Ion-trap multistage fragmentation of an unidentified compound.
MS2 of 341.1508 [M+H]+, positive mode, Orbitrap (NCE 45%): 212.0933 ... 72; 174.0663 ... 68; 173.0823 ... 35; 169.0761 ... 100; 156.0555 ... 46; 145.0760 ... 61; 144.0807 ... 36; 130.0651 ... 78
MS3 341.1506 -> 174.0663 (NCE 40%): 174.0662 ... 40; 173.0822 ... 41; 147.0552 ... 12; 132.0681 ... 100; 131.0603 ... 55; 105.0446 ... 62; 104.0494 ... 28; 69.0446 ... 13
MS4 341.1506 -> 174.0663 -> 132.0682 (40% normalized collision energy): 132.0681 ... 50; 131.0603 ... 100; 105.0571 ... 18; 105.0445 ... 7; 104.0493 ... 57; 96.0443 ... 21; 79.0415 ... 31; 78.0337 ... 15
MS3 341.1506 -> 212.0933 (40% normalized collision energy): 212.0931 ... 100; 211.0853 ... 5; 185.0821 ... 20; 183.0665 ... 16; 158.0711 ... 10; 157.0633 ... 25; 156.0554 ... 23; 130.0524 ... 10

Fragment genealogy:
C20H17N6+ -(C9H7N)-> C11H10N5+
- Molecular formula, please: C20H16N6
- SMILES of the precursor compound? c1ccc(-c2ccnc3nc(CCc4c[nH]c5ccccc45)nn23)nc1
